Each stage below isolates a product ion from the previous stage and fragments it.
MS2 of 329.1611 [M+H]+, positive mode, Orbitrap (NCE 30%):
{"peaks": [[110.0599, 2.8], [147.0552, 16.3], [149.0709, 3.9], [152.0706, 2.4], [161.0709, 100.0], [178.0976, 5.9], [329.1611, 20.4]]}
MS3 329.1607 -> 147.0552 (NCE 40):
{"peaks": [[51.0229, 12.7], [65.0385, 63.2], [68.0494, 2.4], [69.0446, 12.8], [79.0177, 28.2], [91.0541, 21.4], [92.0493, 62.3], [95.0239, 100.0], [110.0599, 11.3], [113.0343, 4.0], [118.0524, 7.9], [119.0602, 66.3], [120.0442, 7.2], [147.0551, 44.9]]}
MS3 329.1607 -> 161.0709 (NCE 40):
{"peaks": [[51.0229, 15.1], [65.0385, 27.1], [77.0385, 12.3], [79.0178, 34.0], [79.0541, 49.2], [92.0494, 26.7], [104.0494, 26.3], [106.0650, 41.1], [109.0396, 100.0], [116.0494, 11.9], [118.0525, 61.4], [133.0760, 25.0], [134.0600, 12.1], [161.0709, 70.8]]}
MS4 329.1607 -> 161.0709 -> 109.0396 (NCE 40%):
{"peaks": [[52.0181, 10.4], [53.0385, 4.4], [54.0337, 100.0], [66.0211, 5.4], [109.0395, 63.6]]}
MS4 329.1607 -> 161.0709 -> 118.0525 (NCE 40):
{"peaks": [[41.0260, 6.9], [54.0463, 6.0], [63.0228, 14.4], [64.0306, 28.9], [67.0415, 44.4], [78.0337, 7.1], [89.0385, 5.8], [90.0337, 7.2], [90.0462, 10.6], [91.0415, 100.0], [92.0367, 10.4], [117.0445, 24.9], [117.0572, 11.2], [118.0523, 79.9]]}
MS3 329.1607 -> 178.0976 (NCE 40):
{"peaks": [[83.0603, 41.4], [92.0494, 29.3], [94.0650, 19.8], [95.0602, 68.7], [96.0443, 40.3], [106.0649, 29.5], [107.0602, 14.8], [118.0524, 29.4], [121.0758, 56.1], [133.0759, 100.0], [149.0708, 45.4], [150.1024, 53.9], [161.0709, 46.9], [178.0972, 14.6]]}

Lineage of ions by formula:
C17H21N4O3+ -(C9H14N2O2)-> C8H7N2O+
C17H21N4O3+ -(C8H12N2O2)-> C9H9N2O+ -(C4H4)-> C5H5N2O+
C17H21N4O3+ -(C8H12N2O2)-> C9H9N2O+ -(C2H3O)-> C7H6N2+
C17H21N4O3+ -(C8H9NO2)-> C9H12N3O+
1. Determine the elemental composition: C17H20N4O3
2. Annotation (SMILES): Cc1noc(C)c1CCC(=O)NCc1ccc(-c2ccnn2C)o1
